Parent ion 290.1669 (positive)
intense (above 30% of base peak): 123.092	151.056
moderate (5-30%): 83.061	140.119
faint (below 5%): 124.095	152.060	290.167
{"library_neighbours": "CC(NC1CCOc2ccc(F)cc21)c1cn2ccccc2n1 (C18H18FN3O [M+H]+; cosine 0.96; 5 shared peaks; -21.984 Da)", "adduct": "[M+H]+", "neutral_mass": "289.1590", "candidate_formulas": "C18H24ClN (-0.4 ppm), C16H20FN3O (+2.0 ppm), C9H17F2N9 (+7.4 ppm); 13 CHNOPSFCl formulas within 10 ppm", "formula": "C16H20FN3O", "fragments": "151.056 C9H8FO+; 140.119 C7H14N3+; 83.061 C4H7N2+", "smiles": "C1CC(NC(CC)c2nccn2C)c2cc(F)ccc2O1", "instrument": "Bruker timsTOF Pro 2", "collision_energy": "20 eV", "ccs": "159.9"}
